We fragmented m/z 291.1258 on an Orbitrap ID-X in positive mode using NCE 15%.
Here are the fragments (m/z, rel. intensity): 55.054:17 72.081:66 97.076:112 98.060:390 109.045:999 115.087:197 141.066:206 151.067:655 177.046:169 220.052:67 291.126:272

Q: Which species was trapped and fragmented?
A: [M+H]+
Q: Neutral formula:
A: C14H15FN4O2
Q: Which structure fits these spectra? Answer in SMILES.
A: O=C(Nc1nc(Cc2ccc(F)cc2)no1)N1CCCC1
